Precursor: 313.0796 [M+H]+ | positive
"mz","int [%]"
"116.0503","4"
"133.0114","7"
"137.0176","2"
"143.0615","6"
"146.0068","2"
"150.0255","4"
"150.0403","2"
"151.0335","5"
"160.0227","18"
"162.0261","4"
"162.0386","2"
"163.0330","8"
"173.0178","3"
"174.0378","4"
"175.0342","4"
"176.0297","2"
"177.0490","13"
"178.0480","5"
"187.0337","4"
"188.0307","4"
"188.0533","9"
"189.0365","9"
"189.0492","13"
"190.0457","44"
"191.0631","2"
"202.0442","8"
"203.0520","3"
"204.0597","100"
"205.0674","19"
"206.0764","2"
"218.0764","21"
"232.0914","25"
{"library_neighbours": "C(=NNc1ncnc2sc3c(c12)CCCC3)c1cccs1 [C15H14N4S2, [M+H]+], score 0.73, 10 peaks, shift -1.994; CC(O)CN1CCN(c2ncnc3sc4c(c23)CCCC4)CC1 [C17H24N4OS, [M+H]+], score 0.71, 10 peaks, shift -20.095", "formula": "C12H16N4O2S2", "fragments": "232.0914 C12H14N3S+, 204.0597 C10H10N3S+, 202.0442 C10H8N3S+, 189.0492 C10H9N2S+, 177.0490 C9H9N2S+, 174.0378 C10H8NS+, 163.0330 C8H7N2S+, 160.0227 C9H6NS+", "groups": "sulfonamide; thiophene; pyrimidine", "smiles": "NS(=O)(=O)CCNc1ncnc2sc3c(c12)CCCC3", "instrument": "Bruker timsTOF Pro 2", "collision_energy": "60 eV", "ccs": "169.1"}
